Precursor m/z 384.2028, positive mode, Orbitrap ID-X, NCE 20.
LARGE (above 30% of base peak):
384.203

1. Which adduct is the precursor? [M+H]+
2. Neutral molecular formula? C20H25N5O3
